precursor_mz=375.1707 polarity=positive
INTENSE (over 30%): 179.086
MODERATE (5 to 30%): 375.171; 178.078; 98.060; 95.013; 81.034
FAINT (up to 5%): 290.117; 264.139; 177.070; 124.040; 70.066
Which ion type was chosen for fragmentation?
[M+H]+
Formula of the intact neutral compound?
C23H22N2O3
Precursor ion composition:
C23H23N2O3+
What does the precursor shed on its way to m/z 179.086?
C9H12N2O3
Structurally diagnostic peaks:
70.066 = pyrrolinium (proline/pyrrolidine immonium)
Present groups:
amide; lactam; benzene ring; furan
What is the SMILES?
c1cc(C(=O)NCc2ccccc2-c2ccc(CN3CCCC3=O)cc2)co1
Instrument:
Bruker timsTOF Pro 2
Energy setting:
stepped 20/40/60 eV
Collision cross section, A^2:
183.3
